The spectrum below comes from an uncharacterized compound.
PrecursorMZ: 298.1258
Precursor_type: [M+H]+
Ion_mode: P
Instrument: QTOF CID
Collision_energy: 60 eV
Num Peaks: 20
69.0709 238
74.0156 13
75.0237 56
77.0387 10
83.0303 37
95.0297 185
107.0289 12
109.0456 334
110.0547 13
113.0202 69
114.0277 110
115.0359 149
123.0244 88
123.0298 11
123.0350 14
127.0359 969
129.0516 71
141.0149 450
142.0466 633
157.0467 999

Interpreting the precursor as [M+H]+ gives M = 298.1258 - 1.0073, i.e. 297.1185 Da.
28 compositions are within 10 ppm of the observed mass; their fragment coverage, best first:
C15H17F2NO3 +2.9 ppm, 92%
C9H18F2N5O2P +6.4 ppm, 81%
C8H14F3N7O2 +8.1 ppm, 80%
C10H15F4N5O -9.3 ppm, 80%
Looks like C15H17F2NO3 is the answer: fragments fit, +2.9 ppm, RDBE 7.
Top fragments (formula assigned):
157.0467 C8H7F2O+, loss of C7H11NO2
142.0466 C7H6F2N+, loss of C8H12O3
141.0149 C7H3F2O+, loss of C8H15NO2
129.0516 C7H7F2+, loss of C8H11NO3
127.0359 C7H5F2+, loss of C8H13NO3
115.0359 C6H5F2+, loss of C9H13NO3
114.0277 C6H4F2+, loss of C9H14NO3
113.0202 C6H3F2+, loss of C9H15NO3
69.0709 C5H9+, loss of C10H9F2NO3
These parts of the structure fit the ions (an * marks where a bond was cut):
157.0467 *C(=O)C(*)c1cc(F)ccc1F
142.0466 *NC(*)c1cc(F)ccc1F
129.0516 *C(*)c1cc(F)ccc1F
127.0359 *C(*)c1cc(F)ccc1F
The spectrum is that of methyl 2-(cyclopentylformamido)-2-(2,5-difluorophenyl)acetate, C15H17F2NO3, SMILES c1cc(F)cc(C(NC(=O)C2CCCC2)C(=O)OC)c1F.
